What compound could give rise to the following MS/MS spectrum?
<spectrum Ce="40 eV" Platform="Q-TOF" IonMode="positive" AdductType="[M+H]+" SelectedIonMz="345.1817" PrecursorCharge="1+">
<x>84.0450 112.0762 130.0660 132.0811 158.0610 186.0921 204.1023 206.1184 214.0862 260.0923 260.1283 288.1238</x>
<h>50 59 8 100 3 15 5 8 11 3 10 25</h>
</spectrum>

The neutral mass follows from [M+H]+ as 345.1817 - 1.0073 = 344.1744 Da.
With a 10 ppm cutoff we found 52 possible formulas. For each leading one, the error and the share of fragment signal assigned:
C12H24N8O2S +0.4 ppm, 90%
C19H24N2O4 +2.4 ppm, 100%
C14H25ClN6O2 +4.9 ppm, 91%
C13H25N6O3P +5.4 ppm, 94%
C12H21FN8O3 +6.9 ppm, 94%
Going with C19H24N2O4 here - most fragments fit it, +2.4 ppm off, RDBE 9.
Reading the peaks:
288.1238 C16H18NO4+, loss of C3H7N
260.1283 C15H18NO3+, loss of C4H7NO
214.0862 C13H12NO2+, loss of C6H13NO2
186.0921 C12H12NO+, loss of C7H13NO3
132.0811 C9H10N+, loss of C10H15NO4
112.0762 C6H10NO+, loss of C13H15NO3
84.0450 C4H6NO+, loss of C15H19NO3
These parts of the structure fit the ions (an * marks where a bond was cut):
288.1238 *C(=O)CC(*)C(=O)N1CCC(C(=O)OCC)c2ccccc21
132.0811 *C1CCN(*)c2ccccc21
112.0762 *C1CC(=O)N(CC)C1
Spectrum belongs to ethyl 1-(1-ethyl-5-oxopyrrolidine-3-carbonyl)-1,2,3,4-tetrahydroquinoline-4-carboxylate (C19H24N2O4); structure given as CCOC(=O)C1CCN(C(=O)C2CC(=O)N(CC)C2)c2ccccc21.
Be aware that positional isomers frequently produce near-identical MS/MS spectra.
